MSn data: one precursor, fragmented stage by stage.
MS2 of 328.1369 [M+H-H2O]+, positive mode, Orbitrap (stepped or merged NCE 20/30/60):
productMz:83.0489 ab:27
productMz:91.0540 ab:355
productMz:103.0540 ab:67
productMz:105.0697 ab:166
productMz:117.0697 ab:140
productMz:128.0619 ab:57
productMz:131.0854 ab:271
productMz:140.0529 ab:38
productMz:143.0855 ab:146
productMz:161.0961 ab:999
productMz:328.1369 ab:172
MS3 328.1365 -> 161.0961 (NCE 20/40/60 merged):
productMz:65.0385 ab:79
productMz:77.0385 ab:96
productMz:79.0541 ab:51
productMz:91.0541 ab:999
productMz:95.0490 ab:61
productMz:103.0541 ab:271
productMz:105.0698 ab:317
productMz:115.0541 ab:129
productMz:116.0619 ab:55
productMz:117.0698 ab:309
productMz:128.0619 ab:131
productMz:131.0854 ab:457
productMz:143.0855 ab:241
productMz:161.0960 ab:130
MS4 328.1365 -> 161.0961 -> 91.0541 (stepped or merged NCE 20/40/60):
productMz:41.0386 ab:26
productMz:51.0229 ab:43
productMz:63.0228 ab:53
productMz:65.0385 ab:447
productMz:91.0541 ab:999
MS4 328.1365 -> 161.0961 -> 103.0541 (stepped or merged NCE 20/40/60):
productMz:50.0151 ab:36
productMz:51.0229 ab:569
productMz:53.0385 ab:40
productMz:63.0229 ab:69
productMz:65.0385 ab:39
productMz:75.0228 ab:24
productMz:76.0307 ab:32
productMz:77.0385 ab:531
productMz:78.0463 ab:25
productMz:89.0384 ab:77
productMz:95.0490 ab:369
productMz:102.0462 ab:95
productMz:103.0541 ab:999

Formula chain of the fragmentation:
C19H22NO2S+ -(C8H9NOS)-> C11H13O+ -(C4H6O)-> C7H7+
C19H22NO2S+ -(C8H9NOS)-> C11H13O+ -(C3H6O)-> C8H7+
Formula: C19H23NO3S
Canonical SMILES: CC(O)(CNC(=O)C1(c2ccccc2)CCOCC1)c1cccs1
